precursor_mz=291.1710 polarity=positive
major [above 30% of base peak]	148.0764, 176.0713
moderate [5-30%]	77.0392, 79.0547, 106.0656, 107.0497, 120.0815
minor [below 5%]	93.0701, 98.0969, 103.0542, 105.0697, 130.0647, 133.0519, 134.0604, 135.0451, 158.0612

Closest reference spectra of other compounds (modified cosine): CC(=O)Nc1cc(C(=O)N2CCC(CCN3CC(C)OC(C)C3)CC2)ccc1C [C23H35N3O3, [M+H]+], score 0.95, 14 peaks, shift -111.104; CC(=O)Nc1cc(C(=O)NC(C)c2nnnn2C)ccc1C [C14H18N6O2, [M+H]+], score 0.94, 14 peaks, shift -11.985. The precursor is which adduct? [M+H]+. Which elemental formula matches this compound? C16H22N2O3. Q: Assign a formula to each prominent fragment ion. 176.0713 C10H10NO2+; 148.0764 C9H10NO+; 134.0604 C8H8NO+; 120.0815 C8H10N+; 107.0497 C7H7O+; 106.0656 C7H8N+; 79.0547 C6H7+; 77.0392 C6H5+. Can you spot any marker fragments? 77.0392 = phenyl. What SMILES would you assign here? O1C(C)CN(C(=O)c2ccc(C)c(NC(C)=O)c2)CC1C. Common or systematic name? N-[5-(2,6-dimethylmorpholine-4-carbonyl)-2-methylphenyl]acetamide. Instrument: Bruker timsTOF Pro 2. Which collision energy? 40 eV. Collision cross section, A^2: 170.1.
